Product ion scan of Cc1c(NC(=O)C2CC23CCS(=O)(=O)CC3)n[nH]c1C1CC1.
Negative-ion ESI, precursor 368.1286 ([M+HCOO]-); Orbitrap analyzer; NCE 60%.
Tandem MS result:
mz,intensity
63.9619,54
64.9697,22
93.0703,3
121.0652,3
136.0874,100
162.0666,25
190.0980,3
258.1604,4
